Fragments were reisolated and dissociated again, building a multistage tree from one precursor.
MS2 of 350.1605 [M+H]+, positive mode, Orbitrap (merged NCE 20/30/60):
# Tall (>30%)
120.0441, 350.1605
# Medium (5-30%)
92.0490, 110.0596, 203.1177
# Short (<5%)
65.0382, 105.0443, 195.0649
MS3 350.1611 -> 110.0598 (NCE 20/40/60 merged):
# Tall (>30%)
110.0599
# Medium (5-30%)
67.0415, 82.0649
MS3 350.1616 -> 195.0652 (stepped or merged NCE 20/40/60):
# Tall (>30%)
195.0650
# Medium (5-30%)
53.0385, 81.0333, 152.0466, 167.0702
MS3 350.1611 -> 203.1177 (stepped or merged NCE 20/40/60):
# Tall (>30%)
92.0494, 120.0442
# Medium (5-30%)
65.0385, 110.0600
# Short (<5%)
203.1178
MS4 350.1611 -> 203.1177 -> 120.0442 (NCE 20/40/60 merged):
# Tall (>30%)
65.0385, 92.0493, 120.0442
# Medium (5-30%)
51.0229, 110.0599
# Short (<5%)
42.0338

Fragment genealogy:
C19H20N5O2+ -(C13H12N4O)-> C6H8NO+
C19H20N5O2+ -(C8H13NO2)-> C11H7N4+
C19H20N5O2+ -(C7H5N3O)-> C12H15N2O+ -(C5H9N)-> C7H6NO+
Neutral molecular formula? C19H19N5O2. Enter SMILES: Cc1ccc(C(=O)N2CCCCC2c2nc(-c3cccnc3)no2)cn1.
